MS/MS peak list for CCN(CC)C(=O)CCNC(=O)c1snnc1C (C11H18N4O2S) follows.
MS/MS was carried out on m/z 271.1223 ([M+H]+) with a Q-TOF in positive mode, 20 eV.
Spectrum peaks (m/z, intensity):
74.0967 / 20% = C4H12N+, 98.9899 / 10%, 100.0755 / 4% = C5H10NO+, 128.0168 / 10%, 128.1071 / 31% = C7H14NO+, 170.0270 / 22%, 171.1131 / 100% = C8H15N2O2+
CCS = 164.4
